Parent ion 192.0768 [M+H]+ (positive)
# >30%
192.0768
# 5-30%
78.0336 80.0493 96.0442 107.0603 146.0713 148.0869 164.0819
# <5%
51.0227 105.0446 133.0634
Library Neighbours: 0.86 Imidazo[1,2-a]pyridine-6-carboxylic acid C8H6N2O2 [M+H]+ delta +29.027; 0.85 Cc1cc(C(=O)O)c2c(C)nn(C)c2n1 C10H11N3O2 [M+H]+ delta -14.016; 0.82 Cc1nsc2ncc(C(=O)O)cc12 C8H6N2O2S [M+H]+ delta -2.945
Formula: C9H9N3O2
Fragments: 164.0819 C8H10N3O+, 148.0869 C8H10N3+, 146.0713 C8H8N3+
Neutral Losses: CO (carbon monoxide) to 164.0819; CO2 (carbon dioxide) to 148.0869; CH2O2 (formic acid (or H2O + CO)) to 146.0713
Groups: carboxylic acid; pyridine; pyrazole
Smiles: Cc1nn(C)c2ncc(C(=O)O)cc12
Instrument: Orbitrap ID-X
Collision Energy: merged NCE 20/45/60
